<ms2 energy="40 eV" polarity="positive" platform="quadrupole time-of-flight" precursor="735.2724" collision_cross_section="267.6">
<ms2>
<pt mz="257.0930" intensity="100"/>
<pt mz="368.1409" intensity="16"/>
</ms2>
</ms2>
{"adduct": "[2M+H]+", "formula": "C20H18FN3O3"}
